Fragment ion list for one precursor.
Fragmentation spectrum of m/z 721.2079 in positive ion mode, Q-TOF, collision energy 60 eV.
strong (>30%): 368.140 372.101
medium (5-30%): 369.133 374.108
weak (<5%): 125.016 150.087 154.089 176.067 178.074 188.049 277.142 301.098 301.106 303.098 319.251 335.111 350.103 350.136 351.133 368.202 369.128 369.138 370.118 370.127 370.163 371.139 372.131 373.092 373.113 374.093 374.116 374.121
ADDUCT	[2M+Na]+
NEUTRAL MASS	349.1096
PRECURSOR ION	C32H38N6NaO8S2+
FORMULA	C16H19N3O4S
RDBE	9
GROUPS	amide, furan, thiazole
SMILES	Cc1oc(C(N)=O)cc1-c1csc(NC(=O)COC2CCCC2)n1
